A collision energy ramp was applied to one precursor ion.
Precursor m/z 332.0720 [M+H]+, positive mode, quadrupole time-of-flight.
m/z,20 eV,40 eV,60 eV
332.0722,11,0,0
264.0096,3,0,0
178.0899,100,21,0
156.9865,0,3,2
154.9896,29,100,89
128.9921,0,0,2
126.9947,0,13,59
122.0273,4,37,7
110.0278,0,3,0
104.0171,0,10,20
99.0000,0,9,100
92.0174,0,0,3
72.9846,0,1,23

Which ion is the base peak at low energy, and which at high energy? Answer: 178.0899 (C7H16NO2S+) and 99.0000 (C5H4Cl+), respectively.
- Formula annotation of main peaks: 178.0899 C7H16NO2S+, 154.9896 C7H4ClO2+, 126.9947 C6H4ClO+, 122.0273 C3H8NO2S+, 104.0171 C3H6NOS+, 99.0000 C5H4Cl+
- Molecular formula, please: C14H18ClNO4S
- Structural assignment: c1(C(=O)N2CCC(C)(C)S(=O)(=O)CC2)cc(Cl)ccc1O
